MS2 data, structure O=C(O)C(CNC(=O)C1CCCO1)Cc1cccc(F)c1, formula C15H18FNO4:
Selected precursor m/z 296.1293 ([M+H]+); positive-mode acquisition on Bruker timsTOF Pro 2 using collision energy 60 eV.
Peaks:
71.050 = 5
83.030 = 3
89.039 = 3
109.046 = 60
115.055 = 100
133.046 = 66
135.061 = 38
Ion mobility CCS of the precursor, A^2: 162.9
